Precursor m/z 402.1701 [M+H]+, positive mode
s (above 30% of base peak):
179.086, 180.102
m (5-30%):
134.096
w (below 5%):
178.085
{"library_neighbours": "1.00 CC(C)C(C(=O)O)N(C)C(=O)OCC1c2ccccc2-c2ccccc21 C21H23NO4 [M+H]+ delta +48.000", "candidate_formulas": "C25H23NO4 (+0.3 ppm), C20H32ClNOS2 (+3.6 ppm), C19H32NO2PS2 (+4.0 ppm); 56 CHNOPSFCl formulas within 5 ppm", "formula": "C25H23NO4", "precursor_ion": "C25H24NO4+", "fragments": "180.102 C10H14NO2+, 179.086 C14H11+, 134.096 C9H12N+", "smiles": "CN(C(=O)OCC1c2ccccc2-c2ccccc21)C(Cc1ccccc1)C(=O)O", "instrument": "Orbitrap ID-X", "collision_energy": "NCE 20%"}
